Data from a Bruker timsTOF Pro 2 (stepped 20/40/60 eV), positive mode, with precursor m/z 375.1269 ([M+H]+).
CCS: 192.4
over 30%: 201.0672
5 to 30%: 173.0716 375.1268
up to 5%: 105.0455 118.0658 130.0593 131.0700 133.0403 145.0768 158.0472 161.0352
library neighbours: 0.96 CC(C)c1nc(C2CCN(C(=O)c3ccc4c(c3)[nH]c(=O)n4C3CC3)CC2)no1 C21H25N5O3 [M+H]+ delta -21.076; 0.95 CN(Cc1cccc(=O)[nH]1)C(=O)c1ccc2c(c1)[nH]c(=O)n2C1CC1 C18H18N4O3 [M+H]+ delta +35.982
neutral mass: 374.1190
formula: C18H16F2N4O3
smiles: n1(C2CC2)c(=O)[nH]c2cc(C(=O)NCc3ccc(OC(F)F)cn3)ccc21
